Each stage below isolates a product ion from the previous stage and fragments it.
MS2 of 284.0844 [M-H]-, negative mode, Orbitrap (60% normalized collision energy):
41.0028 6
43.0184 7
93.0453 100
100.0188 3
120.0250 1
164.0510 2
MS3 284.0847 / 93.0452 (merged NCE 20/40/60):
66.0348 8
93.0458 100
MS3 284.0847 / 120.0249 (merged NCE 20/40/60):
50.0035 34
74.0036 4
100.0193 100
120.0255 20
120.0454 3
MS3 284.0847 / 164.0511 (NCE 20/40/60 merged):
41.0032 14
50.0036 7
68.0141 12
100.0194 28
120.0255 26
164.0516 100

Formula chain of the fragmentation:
C15H11FN3O2-, minus C10H6FNO2 gives C5H5N2-
C15H11FN3O2-, minus C8H8N2O2 gives C7H3FN-
Formula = C15H12FN3O2
Smiles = c1cc(C2=NOC(C(=O)Nc3cccnc3)C2)ccc1F
